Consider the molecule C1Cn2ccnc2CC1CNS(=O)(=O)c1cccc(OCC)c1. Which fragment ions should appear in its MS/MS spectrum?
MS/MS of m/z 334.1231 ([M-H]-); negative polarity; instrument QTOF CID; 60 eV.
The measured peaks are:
80.0272 37
93.0343 57 C6H5O-
108.0210 34
109.0285 100
133.0764 33 C8H9N2-
171.0006 75
200.0414 28
Collision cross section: 188.6
